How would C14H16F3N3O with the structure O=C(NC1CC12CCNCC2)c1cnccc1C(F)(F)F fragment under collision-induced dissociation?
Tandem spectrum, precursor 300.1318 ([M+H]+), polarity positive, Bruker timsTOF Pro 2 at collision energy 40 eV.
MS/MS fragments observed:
mass|relative abundance|ion
77.0396|2|
79.0550|2|
81.0704|8|C6H9+
82.0657|4|C5H8N+
91.0548|2|
93.0705|5|
94.0665|3|
95.0734|5|C6H9N+
108.0813|3|C7H10N+
110.0971|35|C7H12N+
146.0214|47|C6H3F3N+
148.0372|5|C6H5F3N+
174.0164|100|C7H3F3NO+
191.0428|2|C7H6F3N2O+
203.0431|2|C8H6F3N2O+
271.1056|5|C13H14F3N2O+
Collision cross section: 163.0
